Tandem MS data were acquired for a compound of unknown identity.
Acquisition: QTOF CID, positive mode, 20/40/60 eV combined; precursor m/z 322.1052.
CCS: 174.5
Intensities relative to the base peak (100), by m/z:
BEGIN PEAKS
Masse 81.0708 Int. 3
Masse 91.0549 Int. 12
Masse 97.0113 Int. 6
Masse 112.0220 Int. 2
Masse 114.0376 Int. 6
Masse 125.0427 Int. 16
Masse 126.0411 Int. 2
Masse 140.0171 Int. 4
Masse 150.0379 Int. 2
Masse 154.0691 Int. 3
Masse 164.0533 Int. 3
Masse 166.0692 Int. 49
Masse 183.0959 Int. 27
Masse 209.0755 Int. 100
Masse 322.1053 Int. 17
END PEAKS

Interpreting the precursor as [M+H]+ gives M = 322.1052 - 1.0073, i.e. 321.0979 Da.
Of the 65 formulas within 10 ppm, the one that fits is C15H19N3OS2 (+3.0 ppm, RDBE 8).
Peak-by-peak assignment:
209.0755 C10H13N2OS+, loss of C5H7NS
183.0959 C9H15N2S+, loss of C6H5NOS
166.0692 C9H12NS+, loss of C6H8N2OS
125.0427 C7H9S+, loss of C8H11N3OS
97.0113 C5H5S+, loss of C10H15N3OS
Rough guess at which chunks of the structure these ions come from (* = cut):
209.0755 *C(=O)NCC1CCCc2sc(C)nc21
183.0959 *NCC1CCCc2sc(C)nc21
166.0692 *CC1CCCc2sc(C)nc21
97.0113 *c1cscc1C
The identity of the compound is Cc1nc2c(s1)CCCC2CNC(=O)Nc1cscc1C, formula C15H19N3OS2.
